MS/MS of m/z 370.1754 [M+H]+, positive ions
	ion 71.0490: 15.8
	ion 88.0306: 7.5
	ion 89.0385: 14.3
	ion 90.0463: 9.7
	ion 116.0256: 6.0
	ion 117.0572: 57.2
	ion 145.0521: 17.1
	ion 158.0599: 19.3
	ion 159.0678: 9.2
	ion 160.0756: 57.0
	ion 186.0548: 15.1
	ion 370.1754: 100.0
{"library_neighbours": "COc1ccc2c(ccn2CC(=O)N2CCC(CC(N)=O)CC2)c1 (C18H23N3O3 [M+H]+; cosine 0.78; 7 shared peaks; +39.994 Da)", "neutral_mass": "369.1689", "formula": "C20H23N3O4", "smiles": "COc1ccc2nccc(C(=O)N3CCN(C(=O)C4CCCO4)CC3)c2c1", "instrument": "Orbitrap ID-X, MSn scans merged into one pseudo-MS2", "collision_energy": "merged NCE 20/40/60"}
